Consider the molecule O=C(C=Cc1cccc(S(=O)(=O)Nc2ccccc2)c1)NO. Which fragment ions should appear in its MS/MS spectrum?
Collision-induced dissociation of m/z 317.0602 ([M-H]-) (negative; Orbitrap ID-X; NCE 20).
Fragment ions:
tall [>30%]: 317.0591
medium [5-30%]: 143.0370 / 245.0506 / 299.0486
short [<5%]: 92.0500 / 235.0867 / 273.0694
